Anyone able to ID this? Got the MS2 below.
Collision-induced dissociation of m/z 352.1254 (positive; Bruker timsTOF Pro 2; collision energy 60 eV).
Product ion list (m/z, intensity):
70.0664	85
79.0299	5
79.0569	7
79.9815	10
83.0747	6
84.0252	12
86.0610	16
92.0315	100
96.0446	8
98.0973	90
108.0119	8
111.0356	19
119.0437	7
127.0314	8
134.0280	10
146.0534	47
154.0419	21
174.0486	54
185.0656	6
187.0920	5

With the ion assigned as [M+H]+, the free molecule has mass 352.1254 - 1.0073 = 351.1181.
formula_candidates=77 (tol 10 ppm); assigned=C12H19F2N5O3S; error=+1.3 ppm; rdbe=5
Fragment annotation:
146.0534 C5H6F2N3+, loss of C7H14N2O3S
111.0356 C5H4FN2+, loss of C7H16FN3O3S
86.0610 C4H8NO+, loss of C8H12F2N4O2S
79.9815 H2NO2S+, loss of C12H18F2N4O
70.0664 C4H8N+, loss of C8H12F2N4O3S; pyrrolinium (proline/pyrrolidine immonium)
Verdict: CCNS(=O)(=O)C1CCN(C(=O)Nc2cnn(CC(F)F)c2)C1 (formula C12H19F2N5O3S).
